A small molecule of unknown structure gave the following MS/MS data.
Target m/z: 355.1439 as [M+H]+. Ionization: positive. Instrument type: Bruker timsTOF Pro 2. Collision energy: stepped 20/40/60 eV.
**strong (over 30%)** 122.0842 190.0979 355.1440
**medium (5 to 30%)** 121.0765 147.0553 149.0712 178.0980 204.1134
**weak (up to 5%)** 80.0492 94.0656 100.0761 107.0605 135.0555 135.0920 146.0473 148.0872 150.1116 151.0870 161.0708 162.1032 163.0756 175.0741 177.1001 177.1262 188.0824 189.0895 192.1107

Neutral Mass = 354.1362
Precursor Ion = C15H23N4O4S+
Fragments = 204.1134 C11H14N3O+; 190.0979 C10H12N3O+; 178.0980 C9H12N3O+; 149.0712 C8H9N2O+; 147.0553 C8H7N2O+; 135.0555 C7H7N2O+; 122.0842 C7H10N2+; 121.0765 C7H9N2+
Formula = C15H22N4O4S
Rdbe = 7
Groups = amide, aniline nitrogen, sulfonamide, pyridine, morpholine
Smiles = CN(C)c1ccc(C(=O)N2CC(S(=O)(=O)N3CCOCC3)C2)cn1
Name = N,N-dimethyl-5-[3-(morpholine-4-sulfonyl)azetidine-1-carbonyl]pyridin-2-amine
